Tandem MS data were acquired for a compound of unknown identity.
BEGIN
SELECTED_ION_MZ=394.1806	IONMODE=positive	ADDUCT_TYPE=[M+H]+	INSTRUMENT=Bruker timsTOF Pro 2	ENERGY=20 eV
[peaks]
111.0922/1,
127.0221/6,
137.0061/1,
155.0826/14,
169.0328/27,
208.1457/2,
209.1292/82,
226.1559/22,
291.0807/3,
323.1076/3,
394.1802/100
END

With [M+H]+ as the ion type, we get M = 394.1806 - 1.0073 = 393.1733.
Elemental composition C19H27N3O4S (+2.8 ppm, RDBE 8), picked from 90 formulas within 10 ppm.
Peak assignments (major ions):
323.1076 C15H19N2O4S+, loss of pyrrolidine (C4H9N)
226.1559 C11H20N3O2+, loss of C8H8O2S
209.1292 C11H17N2O2+, loss of C8H11NO2S
169.0328 C8H9O2S+, loss of C11H19N3O2
155.0826 C7H11N2O2+, loss of C12H17NO2S
127.0221 C6H7OS+, loss of C13H21N3O3
Substructures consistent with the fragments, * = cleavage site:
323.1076 *C(=O)N1CCCC(C(=O)NC(CC(=O)OC)c2cccs2)C1
226.1559 *NC(=O)C1CCCN(C(=O)N2CCCC2)C1
209.1292 *C(=O)C1CCCN(C(=O)N2CCCC2)C1
169.0328 *C(CC(=O)OC)c1cccs1
This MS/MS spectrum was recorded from C1(C(=O)NC(CC(=O)OC)c2cccs2)CCCN(C(=O)N2CCCC2)C1, which has the formula C19H27N3O4S.
